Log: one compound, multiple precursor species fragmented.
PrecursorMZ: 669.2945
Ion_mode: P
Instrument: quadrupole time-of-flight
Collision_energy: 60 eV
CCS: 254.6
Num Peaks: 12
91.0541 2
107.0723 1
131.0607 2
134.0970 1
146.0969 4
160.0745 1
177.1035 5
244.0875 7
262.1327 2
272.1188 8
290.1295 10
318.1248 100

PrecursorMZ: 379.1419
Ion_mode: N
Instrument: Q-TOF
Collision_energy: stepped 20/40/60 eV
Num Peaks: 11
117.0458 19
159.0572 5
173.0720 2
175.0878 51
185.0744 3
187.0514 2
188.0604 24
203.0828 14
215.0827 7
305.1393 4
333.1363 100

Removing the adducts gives 334.1436 from 669.2945 as [2M+H]+, 334.1437 from 379.1419 as [M+HCOO]-.
formula: C19H18N4O2
fragments: from the [2M+H]+ precursor, 318.1248 C19H16N3O2+; 290.1295 C18H16N3O+; 272.1188 C18H14N3+; 244.0875 C16H10N3+; 177.1035 C10H13N2O+
smiles: c1c(C(N)=O)ccc(C)c1NC1CCN(c2ccc(C#N)cc2)C1=O
